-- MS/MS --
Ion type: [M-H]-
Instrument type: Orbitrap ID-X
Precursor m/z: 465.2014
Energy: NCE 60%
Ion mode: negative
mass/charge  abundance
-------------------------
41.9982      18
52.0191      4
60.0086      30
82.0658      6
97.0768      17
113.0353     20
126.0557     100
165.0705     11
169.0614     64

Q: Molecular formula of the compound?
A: C26H30N2O6
Q: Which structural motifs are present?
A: carboxylic acid, carbamate, benzene ring, piperidine
Q: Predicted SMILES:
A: CC(C)(C)OC(=O)NC1(C(=O)O)CCN(C(=O)OCC2c3ccccc3-c3ccccc32)CC1
